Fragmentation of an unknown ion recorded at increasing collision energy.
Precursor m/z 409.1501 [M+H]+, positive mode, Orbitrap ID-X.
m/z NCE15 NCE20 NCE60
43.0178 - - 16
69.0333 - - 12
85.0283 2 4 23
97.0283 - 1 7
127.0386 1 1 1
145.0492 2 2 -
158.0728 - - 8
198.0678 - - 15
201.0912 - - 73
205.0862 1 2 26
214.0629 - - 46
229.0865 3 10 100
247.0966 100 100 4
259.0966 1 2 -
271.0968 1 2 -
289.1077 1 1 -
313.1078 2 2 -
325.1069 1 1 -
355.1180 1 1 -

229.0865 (C14H13O3+) becomes the base peak at high energy, while 247.0966 (C14H15O4+) holds that role at low energy.
fragments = 247.0966 C14H15O4+; 229.0865 C14H13O3+; 214.0629 C13H10O3+; 205.0862 C12H13O3+; 201.0912 C13H13O2+; 198.0678 C13H10O2+; 85.0283 C4H5O2+; 69.0333 C4H5O+
formula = C20H24O9
class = Organooxygen compounds
name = Torachrysone 8-O-Glucoside
smiles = COc1cc(OC2OC(CO)C(O)C(O)C2O)c2c(O)c(C(C)=O)c(C)cc2c1
